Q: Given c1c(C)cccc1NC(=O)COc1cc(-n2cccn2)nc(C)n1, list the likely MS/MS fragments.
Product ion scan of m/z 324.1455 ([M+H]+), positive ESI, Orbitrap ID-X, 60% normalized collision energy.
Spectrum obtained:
<peaks>
MZ=52.018 | intensity=4 | ann=C3H2N+
MZ=68.013 | intensity=5
MZ=69.044 | intensity=46 | ann=C3H5N2+
MZ=80.013 | intensity=47
MZ=81.044 | intensity=100 | ann=C4H5N2+
MZ=91.054 | intensity=9 | ann=C7H7+
MZ=93.070 | intensity=18 | ann=C7H9+
MZ=105.070 | intensity=5
MZ=109.039 | intensity=15 | ann=C5H5N2O+
MZ=118.040 | intensity=16 | ann=C6H4N3+
MZ=120.044 | intensity=5 | ann=C7H6NO+
MZ=120.080 | intensity=78 | ann=C8H10N+
MZ=148.050 | intensity=46 | ann=C7H6N3O+
MZ=159.066 | intensity=40 | ann=C8H7N4+
MZ=177.077 | intensity=30 | ann=C8H9N4O+
MZ=189.077 | intensity=7 | ann=C9H9N4O+
</peaks>
